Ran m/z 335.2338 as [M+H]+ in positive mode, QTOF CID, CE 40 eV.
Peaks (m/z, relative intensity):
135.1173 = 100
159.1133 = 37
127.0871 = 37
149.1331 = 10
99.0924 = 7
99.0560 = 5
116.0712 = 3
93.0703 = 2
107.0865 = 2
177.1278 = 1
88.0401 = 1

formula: C19H30N2O3
smiles: C1C2CC3CC1CC(CC(=O)N1CCCN(C(=O)OC)CC1)(C3)C2
name: methyl 4-[2-(adamantan-1-yl)acetyl]-1,4-diazepane-1-carboxylate
